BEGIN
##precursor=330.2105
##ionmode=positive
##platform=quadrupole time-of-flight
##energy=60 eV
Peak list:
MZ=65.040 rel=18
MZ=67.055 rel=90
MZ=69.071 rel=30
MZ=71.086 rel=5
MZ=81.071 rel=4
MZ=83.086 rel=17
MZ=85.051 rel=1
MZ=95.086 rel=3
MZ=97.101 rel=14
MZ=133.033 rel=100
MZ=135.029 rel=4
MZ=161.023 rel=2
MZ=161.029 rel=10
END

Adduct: [M+H]+. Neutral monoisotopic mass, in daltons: 329.2025. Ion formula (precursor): C17H32NO3S+. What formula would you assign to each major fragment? 133.033 C5H9O2S+; 83.086 C6H11+; 69.071 C5H9+; 67.055 C5H7+; 65.040 C5H5+. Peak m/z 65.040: C5H5+. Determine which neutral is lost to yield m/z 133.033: C12H23NO. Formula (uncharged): C17H31NO3S. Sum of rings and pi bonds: 3. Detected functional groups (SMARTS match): amide. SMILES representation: CCC(C)(C)C1CCC(NC(=O)C2CCS(=O)(=O)CC2)CC1. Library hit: N-[4-(2-methylbutan-2-yl)cyclohexyl]-1,1-dioxo-1lambda6-thiane-4-carboxamide.
